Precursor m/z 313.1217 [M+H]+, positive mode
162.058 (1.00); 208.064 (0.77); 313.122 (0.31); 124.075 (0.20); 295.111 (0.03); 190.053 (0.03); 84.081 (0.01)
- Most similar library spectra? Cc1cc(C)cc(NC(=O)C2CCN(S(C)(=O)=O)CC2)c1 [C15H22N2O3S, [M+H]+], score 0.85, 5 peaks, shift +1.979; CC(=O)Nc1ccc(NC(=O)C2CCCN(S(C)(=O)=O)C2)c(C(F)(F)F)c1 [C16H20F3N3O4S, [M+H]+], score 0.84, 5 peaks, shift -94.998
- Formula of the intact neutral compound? C14H20N2O4S
- Which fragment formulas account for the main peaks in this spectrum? 162.058 C6H12NO2S+; 124.075 C7H10NO+
- What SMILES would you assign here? c1(OC)ccccc1NC(=O)C1CCCN(S(C)(=O)=O)C1
- Instrument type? Orbitrap ID-X
- Energy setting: NCE 20%
